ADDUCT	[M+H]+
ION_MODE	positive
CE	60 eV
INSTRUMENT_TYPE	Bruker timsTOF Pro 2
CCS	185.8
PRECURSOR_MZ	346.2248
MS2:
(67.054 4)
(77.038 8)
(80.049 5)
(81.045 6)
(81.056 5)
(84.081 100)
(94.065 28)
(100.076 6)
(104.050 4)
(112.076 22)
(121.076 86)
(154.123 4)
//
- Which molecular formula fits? C18H27N5O2
- Molecular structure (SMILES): O=C(NCC1CC1)C1CCCN(C(=O)NC2CCCc3cn[nH]c32)C1
